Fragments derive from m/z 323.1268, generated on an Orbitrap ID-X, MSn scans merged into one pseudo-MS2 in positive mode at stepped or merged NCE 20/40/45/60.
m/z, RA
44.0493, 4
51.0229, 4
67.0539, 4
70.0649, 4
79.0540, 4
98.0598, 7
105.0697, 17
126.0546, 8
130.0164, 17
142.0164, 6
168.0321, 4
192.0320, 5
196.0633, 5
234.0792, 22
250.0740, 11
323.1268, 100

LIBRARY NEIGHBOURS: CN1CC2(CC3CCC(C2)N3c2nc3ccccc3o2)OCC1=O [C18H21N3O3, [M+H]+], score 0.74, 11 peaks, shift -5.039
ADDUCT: [M+H]+
CANDIDATE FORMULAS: C14H19N4O3P (+0.1 ppm), C15H19ClN4O2 (-0.4 ppm), C12H23Cl2F3N2 (+1.5 ppm), C10H19ClF4N4O (+3.6 ppm); 30 CHNOPSFCl formulas within 5 ppm
FORMULA: C15H19ClN4O2
DIAGNOSTIC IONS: 70.0649 = pyrrolinium (proline/pyrrolidine immonium)
SMILES: c1nc(N2C3CCC2CC2(C3)CN(C)C(=O)CO2)ncc1Cl
